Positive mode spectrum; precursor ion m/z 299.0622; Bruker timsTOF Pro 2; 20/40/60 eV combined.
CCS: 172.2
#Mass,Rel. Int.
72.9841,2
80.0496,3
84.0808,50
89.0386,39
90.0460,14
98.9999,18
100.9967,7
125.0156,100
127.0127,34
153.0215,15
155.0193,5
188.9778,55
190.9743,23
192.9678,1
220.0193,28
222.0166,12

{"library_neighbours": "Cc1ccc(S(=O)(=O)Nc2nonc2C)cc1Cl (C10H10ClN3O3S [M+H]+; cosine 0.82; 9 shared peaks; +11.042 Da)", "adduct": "[M+H]+", "neutral_mass": "298.0543", "candidate_formulas": "C11H9ClF2N6 (+1.3 ppm), C6H14F4N4OS2 (+1.4 ppm), C13H15ClN2O2S (+2.2 ppm); 63 CHNOPSFCl formulas within 10 ppm", "formula": "C13H15ClN2O2S", "smiles": "Cc1ccc(Cl)c(S(=O)(=O)N(C)C2(C#N)CCC2)c1"}
